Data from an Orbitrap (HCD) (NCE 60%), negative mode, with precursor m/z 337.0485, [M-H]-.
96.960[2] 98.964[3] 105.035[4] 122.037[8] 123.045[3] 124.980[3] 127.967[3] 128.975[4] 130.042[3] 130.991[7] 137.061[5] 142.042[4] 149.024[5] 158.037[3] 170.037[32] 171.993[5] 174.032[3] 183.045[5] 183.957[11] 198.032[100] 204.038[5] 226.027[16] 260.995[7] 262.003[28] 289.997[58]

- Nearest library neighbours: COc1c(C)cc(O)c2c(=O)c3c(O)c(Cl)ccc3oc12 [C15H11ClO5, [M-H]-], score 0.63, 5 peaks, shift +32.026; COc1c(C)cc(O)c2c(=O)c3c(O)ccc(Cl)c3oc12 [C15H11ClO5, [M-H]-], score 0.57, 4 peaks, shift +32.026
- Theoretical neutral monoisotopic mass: 338.0557
- Formula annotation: C16H15ClO6
- Assign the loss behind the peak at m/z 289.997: C2H7O
- What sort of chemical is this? Benzophenones
- Assign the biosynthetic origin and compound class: Polyketides / Phloroglucinols / Acyl phloroglucinols
- Structure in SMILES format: COc1cc(O)c(C(=O)c2c(C)cc(O)cc2OC)c(O)c1Cl
- Record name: Griseophenone B
- Known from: Penicillium concentricum, Penicillium canescens
